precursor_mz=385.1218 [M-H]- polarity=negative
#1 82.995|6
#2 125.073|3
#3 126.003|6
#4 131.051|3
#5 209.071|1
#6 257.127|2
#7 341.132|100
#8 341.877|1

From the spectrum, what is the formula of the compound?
C20H22N2O4S
Label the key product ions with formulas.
341.132 C19H21N2O2S-; 126.003 C5H4NOS-; 82.995 C4H3S-
What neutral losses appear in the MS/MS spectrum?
CO2 (carbon dioxide) to 341.132
What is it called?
5-{[1-(3-phenylpropanoyl)piperidin-4-yl]carbamoyl}thiophene-2-carboxylic acid
Identify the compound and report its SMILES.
O=C(O)c1ccc(C(=O)NC2CCN(C(=O)CCc3ccccc3)CC2)s1
Instrument:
Bruker timsTOF Pro 2
CE:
20/40/60 eV combined
Collision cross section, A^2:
212.2
